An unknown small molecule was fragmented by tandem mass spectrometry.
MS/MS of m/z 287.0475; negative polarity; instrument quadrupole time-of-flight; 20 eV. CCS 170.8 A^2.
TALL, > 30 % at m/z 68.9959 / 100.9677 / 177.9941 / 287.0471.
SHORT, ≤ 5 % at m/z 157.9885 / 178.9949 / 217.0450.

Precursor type [M-H]-; M(neutral) = 287.0475 + 1.0073 = 288.0548 Da.
Taking C12H11F3N2OS from the 56 candidates at 10 ppm (+1.2 ppm error, RDBE 7).
Taking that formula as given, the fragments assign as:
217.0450 C11H9N2OS-, loss of CHF3
177.9941 C6H3F3NS-, loss of C6H7NO
157.9885 C6H2F2NS-, loss of C6H8FNO
100.9677 CF3S-, loss of C11H10N2O
68.9959 CF3-, loss of C11H10N2OS
Which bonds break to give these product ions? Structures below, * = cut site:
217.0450 *Sc1ncccc1C(=O)NC1CC=CC1
177.9941 *c1cccnc1SC(F)(F)F
100.9677 *SC(F)(F)F
68.9959 *C(F)(F)F
Confirmed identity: N-(cyclopent-3-en-1-yl)-2-[(trifluoromethyl)sulfanyl]pyridine-3-carboxamide, C12H11F3N2OS, O=C(NC1CC=CC1)c1cccnc1SC(F)(F)F
